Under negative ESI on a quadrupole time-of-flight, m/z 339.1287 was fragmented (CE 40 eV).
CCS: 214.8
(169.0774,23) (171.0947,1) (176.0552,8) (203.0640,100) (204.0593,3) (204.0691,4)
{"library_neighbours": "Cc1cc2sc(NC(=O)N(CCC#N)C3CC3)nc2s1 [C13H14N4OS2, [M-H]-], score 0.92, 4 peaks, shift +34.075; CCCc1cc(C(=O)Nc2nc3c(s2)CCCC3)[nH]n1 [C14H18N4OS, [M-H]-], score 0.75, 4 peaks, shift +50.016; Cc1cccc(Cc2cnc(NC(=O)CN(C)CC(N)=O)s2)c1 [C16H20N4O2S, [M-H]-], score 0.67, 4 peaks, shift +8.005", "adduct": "[M-H]-", "neutral_mass": "340.1358", "formula": "C18H20N4OS", "rdbe": "11", "smiles": "Cc1ccc(-c2cnc(NC(=O)NCCn3cccc3)s2)c(C)c1"}
